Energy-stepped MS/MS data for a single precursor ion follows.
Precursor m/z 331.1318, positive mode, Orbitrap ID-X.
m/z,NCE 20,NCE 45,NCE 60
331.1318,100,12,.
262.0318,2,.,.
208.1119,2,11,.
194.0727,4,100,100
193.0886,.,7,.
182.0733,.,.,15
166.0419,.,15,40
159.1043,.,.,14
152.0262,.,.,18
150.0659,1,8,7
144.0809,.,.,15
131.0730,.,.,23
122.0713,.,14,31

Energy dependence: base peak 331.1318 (C17H20ClN4O+) at low CE -> 194.0727 (C11H13ClN+) at high CE.
1. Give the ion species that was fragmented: [M+H]+
2. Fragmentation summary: 208.1119 C15H14N+; 194.0727 C11H13ClN+; 182.0733 C10H13ClN+; 166.0419 C9H9ClN+; 159.1043 C11H13N+; 152.0262 C8H7ClN+; 144.0809 C10H10N+; 131.0730 C9H9N+
3. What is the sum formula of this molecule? C17H19ClN4O
4. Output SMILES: CC1(C)CN(C(=O)C2CCc3nncn3C2)c2cccc(Cl)c21
